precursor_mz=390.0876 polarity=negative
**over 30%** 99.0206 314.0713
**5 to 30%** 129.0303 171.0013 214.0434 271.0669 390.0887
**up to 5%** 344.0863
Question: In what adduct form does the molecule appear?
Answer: [M+HCOO]-
Question: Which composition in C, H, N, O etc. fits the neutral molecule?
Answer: C14H17ClFN3O4
Question: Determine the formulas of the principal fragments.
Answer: 314.0713 C13H14ClFN3O3-, 271.0669 C12H13ClFN2O2-, 171.0013 C8H5ClFO-, 129.0303 C4H5N2O3-
Question: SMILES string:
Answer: NC(=O)NC(CO)C(=O)N1CCOC(c2ccc(F)cc2Cl)C1
Question: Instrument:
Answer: Bruker timsTOF Pro 2
Question: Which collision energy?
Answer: 20 eV
Question: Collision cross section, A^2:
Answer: 183.1
